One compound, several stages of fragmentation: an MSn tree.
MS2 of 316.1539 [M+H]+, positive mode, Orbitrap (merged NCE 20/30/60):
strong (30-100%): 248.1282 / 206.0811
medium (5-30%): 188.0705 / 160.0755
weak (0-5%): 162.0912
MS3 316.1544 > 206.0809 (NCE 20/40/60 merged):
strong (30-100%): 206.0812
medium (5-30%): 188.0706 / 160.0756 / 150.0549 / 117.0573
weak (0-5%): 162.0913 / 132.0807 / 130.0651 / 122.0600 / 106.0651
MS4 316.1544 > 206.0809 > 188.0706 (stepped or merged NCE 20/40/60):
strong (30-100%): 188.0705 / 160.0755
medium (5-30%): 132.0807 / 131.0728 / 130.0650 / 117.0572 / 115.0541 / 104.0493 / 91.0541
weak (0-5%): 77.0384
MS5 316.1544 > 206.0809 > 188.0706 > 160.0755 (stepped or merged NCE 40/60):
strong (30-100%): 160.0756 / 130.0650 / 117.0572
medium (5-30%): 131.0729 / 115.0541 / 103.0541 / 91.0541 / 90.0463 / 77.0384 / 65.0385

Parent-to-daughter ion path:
C18H22NO4+ -(C7H10O)-> C11H12NO3+ -(H2O)-> C11H10NO2+ -(CO)-> C10H10NO+
1. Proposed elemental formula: C18H21NO4
2. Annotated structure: CC1=C(C(=O)OC(C)C)C(c2ccco2)C2=C(CCCC2=O)N1
